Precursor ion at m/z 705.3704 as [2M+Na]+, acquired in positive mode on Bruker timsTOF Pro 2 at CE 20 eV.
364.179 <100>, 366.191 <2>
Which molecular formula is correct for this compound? C20H24FN3O
